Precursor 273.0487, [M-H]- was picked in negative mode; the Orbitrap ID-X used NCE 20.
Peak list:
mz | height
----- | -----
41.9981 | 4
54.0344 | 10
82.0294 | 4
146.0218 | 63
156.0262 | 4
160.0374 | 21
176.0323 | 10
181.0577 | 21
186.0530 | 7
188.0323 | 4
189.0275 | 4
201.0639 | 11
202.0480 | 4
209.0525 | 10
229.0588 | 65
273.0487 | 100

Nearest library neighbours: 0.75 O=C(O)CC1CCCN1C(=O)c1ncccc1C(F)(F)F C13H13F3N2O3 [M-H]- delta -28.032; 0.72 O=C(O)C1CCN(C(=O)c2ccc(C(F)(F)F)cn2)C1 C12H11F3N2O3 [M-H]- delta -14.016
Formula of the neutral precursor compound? C11H9F3N2O3
What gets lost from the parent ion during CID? CO2 (carbon dioxide) to 229.0588
Translate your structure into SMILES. O=C(NC1(C(=O)O)CC1)c1ccc(C(F)(F)F)cn1
